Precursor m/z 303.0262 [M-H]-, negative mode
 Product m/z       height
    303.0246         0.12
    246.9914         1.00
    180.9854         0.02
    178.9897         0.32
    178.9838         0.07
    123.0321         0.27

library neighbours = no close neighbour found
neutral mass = 304.0339
candidate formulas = C11H8ClF3N4O (-1.3 ppm), C14H12N2O2S2 (-1.8 ppm), C16H13ClO2S (+3.3 ppm), C8H17ClN2O4S2 (+5.4 ppm), C11H10F6OS (-7.2 ppm); 76 CHNOPSFCl formulas within 10 ppm
formula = C11H8ClF3N4O
rdbe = 8
smiles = Cn1cnnc1NC(=O)c1cc(Cl)cc(C(F)(F)F)c1
name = 3-chloro-N-(4-methyl-4H-1,2,4-triazol-3-yl)-5-(trifluoromethyl)benzamide
instrument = Bruker timsTOF Pro 2
collision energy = 40 eV
ccs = 173.3
